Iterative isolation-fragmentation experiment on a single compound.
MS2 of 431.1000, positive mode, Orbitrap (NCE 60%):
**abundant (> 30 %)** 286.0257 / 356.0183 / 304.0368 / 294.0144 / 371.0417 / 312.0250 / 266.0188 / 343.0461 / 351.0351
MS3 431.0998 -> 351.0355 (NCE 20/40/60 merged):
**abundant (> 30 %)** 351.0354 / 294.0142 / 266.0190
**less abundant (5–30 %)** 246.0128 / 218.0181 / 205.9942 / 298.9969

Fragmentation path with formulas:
C17H18F3N4O4S+ -(C3H9FO)-> C14H9F2N4O3S+
adduct: [M+H]+
formula: C17H17F3N4O4S
smiles: CC(C)n1c(=O)n(C)c(=O)c2c(C(=O)O)c(Cc3c(C(F)(F)F)n[nH]c3C)sc21
